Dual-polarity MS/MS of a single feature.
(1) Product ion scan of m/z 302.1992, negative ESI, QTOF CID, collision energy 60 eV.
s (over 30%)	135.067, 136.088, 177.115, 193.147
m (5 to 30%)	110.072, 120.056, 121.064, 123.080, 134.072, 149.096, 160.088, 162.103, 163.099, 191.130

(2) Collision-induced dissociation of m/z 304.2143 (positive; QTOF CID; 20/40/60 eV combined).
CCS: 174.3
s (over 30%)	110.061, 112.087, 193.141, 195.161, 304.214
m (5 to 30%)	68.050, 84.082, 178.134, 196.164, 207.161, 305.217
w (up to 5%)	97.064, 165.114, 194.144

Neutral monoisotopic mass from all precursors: 303.2065 from 302.1992 as [M-H]-; 303.2070 from 304.2143 as [M+H]+.
What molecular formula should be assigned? C16H25N5O. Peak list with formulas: from the [M-H]- precursor, 193.147 C10H17N4-; 177.115 C9H13N4-; 136.088 C7H10N3-; 135.067 C6H7N4-; 120.056 C6H6N3-. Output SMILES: Cc1noc(C)c1CN1CCCCC1c1n[nH]c(C(C)C)n1.
